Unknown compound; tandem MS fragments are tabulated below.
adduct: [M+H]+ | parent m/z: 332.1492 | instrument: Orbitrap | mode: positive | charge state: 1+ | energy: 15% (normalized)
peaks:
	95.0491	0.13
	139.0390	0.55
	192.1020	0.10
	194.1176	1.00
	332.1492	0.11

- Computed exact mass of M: 331.1420
- Give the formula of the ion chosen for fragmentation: C18H22NO5+
- Can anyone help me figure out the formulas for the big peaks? 194.1176 C11H16NO2+, 192.1020 C11H14NO2+, 139.0390 C7H7O3+, 95.0491 C6H7O+
- Ion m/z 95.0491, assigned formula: C6H7O+
- Which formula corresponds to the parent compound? C18H21NO5
- Sum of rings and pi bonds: 9
- Functional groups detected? carboxylic acid; methoxy; tertiary amine; benzene ring; furan
- Structure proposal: COc1cc2c(cc1OC)CN(C(C)c1ccc(C(=O)O)o1)CC2
